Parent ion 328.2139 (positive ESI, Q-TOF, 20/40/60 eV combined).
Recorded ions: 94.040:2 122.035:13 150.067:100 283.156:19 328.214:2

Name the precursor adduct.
[M+H]+
Formula:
C18H25N5O
Identify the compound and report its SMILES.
Cc1ccc(C(CNC(=O)c2cnn3c2NCCC3)N(C)C)cc1
